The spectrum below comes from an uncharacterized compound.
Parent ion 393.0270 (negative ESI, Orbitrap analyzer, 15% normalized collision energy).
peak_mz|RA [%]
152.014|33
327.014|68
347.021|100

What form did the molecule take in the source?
[M+HCOO]-
Suggest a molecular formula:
C14H9ClF4N2O2
Structure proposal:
c1c(O)ccc(NC(=O)Nc2ccc(Cl)c(C(F)(F)F)c2)c1F
